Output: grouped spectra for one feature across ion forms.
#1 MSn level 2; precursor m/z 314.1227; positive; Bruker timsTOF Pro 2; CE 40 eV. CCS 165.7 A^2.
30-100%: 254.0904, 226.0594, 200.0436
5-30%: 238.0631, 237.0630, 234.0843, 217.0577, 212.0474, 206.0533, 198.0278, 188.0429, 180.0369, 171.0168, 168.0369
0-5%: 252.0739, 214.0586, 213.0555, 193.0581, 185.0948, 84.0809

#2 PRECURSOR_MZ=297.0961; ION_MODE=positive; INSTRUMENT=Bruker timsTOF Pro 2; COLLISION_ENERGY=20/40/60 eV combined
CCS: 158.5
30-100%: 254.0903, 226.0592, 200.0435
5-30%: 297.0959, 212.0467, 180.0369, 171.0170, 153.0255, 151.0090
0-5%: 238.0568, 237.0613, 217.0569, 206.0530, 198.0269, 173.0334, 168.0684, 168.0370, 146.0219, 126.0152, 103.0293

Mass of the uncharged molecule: 313.1154 from 314.1227 as [M+H]+, 313.1154 from 297.0961 as [M+H-NH3]+.
1. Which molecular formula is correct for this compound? C13H14F3N5O
2. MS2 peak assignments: from the [M+H]+ precursor, 254.0904 C12H11F3N3+; 237.0630 C12H8F3N2+; 226.0594 C10H7F3N3+; 200.0436 C8H5F3N3+; 180.0369 C8H4F2N3+
3. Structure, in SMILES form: N#Cc1ccc(C(F)(F)F)nc1NC1CCCN(C(N)=O)C1
